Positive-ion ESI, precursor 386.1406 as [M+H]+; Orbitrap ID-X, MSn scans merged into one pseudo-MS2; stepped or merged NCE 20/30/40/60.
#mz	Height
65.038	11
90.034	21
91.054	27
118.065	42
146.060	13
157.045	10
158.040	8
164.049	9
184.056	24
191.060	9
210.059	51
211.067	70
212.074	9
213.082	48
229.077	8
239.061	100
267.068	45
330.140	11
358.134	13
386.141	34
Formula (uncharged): C22H16FN5O. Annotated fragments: 267.068 C14H8FN4O+; 118.065 C8H8N+; 91.054 C7H7+. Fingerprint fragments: 91.054 = benzyl/tropylium. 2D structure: O=C(c1nnn(-c2ccccc2F)c1-c1ccccn1)N1CCc2ccccc21.
